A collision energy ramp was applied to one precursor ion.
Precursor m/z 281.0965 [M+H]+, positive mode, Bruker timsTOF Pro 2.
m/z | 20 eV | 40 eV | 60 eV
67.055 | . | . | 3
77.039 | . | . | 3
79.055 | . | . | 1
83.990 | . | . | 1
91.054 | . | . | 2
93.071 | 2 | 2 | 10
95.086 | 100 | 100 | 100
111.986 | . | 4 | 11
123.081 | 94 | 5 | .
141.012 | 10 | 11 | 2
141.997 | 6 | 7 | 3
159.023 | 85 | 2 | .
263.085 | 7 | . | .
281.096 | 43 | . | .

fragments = 141.012 C5H5N2OS+, 123.081 C8H11O+, 111.986 C4H2NOS+, 95.086 C7H11+
formula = C13H16N2O3S
smiles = O=C(O)c1csc(CNC(=O)C2CC3CCC2C3)n1
